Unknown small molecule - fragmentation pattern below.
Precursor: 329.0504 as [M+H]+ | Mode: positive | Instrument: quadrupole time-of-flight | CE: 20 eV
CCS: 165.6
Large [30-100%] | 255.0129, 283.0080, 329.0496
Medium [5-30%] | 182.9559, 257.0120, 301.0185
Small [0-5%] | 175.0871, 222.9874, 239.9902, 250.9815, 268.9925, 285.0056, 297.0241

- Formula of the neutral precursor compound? C13H17BrN2O3
- Give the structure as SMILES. c1(N2CC(C)(OC)C2)ccc(Br)c(C(=O)OCC)n1
